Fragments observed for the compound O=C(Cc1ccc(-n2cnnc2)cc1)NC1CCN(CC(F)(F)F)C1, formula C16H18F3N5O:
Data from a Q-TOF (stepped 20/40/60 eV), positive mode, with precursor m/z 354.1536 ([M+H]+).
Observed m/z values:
strong (>30%): 354.154 [C16H19F3N5O+]
medium (5-30%): 159.080 [C11H11O+] 131.060 186.067 [C10H8N3O+] 152.069 [C6H9F3N+] 158.072 90.047 169.095 [C6H12F3N2+]
weak (<5%): 89.039 110.022 [C3H3F3N+] 229.109 [C12H13N4O+] 203.093 [C10H11N4O+]
